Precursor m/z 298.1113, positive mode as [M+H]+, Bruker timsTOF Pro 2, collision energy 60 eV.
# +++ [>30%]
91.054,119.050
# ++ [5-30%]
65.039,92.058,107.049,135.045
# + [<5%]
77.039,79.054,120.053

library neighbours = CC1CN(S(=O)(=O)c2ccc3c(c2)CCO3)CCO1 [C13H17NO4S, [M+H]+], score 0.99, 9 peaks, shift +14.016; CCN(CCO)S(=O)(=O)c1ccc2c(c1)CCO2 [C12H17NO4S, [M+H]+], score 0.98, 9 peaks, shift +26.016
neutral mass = 297.1035
candidate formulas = C14H19NO4S (+1.8 ppm), C16H21Cl2N (-3.6 ppm), C11H17F2NO6 (+5.5 ppm), C12H22ClFNO2P (-6.9 ppm), C11H23NO4S2 (-9.5 ppm); 31 CHNOPSFCl formulas within 10 ppm
formula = C14H19NO4S
smiles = C1COc2ccc(S(=O)(=O)N3CCOC(CC)C3)cc21
